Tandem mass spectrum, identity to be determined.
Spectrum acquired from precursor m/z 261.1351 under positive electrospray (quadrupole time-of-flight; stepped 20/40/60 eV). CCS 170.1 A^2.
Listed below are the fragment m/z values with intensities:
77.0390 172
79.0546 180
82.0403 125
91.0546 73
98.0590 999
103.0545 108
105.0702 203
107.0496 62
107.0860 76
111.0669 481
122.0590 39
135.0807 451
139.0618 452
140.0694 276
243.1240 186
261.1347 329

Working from [M+H]+: M = 261.1351 - 1.0073 = 260.1278 Da.
Mass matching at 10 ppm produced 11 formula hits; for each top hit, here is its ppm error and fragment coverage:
C13H16N4O2 +1.9 ppm, 100%
C10H17FN4O3 -2.5 ppm, 97%
C11H21N2O3P -4.4 ppm, 31%
C8H17ClN8 +5.2 ppm, 92%
The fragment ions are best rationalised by C13H16N4O2 (delta +1.9 ppm, RDBE 8).
What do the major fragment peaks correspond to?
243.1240 C13H15N4O+, loss of water (H2O)
139.0618 C5H7N4O+, loss of C8H10O
135.0807 C9H11O+, loss of C4H6N4O
111.0669 C4H7N4+, loss of C9H10O2
105.0702 C8H9+, loss of C5H8N4O2
103.0545 C8H7+, loss of C5H10N4O2
82.0403 C3H4N3+, loss of C10H13NO2
79.0546 C6H7+, loss of C7H10N4O2
77.0390 C6H5+, loss of C7H12N4O2; phenyl
Candidate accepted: CCc1ccc(OCC(=O)Nc2n[nH]c(C)n2)cc1, C13H16N4O2.
